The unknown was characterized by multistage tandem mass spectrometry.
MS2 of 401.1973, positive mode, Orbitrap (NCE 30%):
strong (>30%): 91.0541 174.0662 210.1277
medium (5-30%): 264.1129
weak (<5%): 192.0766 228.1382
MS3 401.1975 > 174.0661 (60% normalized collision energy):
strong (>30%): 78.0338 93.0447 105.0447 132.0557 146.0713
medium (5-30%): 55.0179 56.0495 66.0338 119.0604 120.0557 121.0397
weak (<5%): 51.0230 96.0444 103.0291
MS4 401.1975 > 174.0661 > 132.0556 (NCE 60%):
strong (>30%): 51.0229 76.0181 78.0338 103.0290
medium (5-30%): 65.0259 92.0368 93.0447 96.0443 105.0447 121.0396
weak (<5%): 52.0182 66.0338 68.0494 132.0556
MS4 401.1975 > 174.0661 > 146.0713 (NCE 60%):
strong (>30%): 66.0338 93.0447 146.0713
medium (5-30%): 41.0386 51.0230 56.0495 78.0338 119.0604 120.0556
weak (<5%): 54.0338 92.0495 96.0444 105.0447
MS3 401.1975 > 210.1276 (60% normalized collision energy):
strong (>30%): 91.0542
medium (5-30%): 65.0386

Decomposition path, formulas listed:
C24H25N4O2+ -(C15H17NO)-> C9H8N3O+ -(C2H2O)-> C7H6N3+
C24H25N4O2+ -(C15H17NO)-> C9H8N3O+ -(CO)-> C8H8N3+
C24H25N4O2+ -(C9H9N3O2)-> C15H16N+
What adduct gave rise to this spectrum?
[M+H]+
Formula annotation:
C24H24N4O2
Structure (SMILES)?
O=C(CCc1nc2ncccc2[nH]1)N(Cc1ccccc1)CC(O)c1ccccc1
